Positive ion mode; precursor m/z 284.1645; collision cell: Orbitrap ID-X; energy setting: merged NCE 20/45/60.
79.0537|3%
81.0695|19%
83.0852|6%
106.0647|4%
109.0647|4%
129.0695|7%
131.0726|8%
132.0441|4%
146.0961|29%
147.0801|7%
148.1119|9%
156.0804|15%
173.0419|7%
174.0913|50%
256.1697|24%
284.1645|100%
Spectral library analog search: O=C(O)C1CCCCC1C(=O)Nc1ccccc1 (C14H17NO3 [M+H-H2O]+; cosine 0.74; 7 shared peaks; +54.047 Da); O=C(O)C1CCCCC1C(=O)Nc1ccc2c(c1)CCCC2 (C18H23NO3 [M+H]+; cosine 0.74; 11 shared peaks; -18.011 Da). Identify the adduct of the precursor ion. [M+H-H2O]+. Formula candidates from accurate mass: C18H23NO3 (0.0 ppm), C9H25FN5O3P (-0.4 ppm), C13H24ClN5O (+2.8 ppm), C13H23F4NO2 (+4.3 ppm); 11 CHNOPSFCl formulas within 5 ppm. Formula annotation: C18H23NO3. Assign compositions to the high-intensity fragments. 256.1697 C17H22NO+, 174.0913 C11H12NO+, 146.0961 C10H12N+. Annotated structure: O=C(O)C1CCCCC1C(=O)Nc1cccc2c1CCCC2. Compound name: 2-(5,6,7,8-tetrahydronaphthalen-1-ylcarbamoyl)cyclohexanecarboxylic acid.
